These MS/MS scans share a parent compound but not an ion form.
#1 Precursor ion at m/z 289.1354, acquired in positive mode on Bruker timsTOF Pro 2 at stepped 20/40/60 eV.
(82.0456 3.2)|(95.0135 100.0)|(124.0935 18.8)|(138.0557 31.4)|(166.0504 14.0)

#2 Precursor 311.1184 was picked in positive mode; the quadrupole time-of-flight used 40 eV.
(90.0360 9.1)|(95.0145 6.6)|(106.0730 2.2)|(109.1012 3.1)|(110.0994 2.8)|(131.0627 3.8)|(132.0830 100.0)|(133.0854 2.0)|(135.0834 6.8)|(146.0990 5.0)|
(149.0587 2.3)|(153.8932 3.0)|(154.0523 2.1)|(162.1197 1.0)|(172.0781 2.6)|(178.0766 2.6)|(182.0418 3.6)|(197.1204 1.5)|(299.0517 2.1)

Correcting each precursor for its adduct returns 288.1281 from 289.1354 as [M+H]+, 288.1292 from 311.1184 as [M+Na]+.
formula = C13H18F2N2O3
fragments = from the [M+Na]+ precursor, 146.0990 C7H13FNO+; 132.0830 C6H11FNO+; 131.0627 C5H8FN2O+; 90.0360 C3H5FNO+
smiles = CCCN(CC(F)F)C(=O)C(C)NC(=O)c1ccoc1
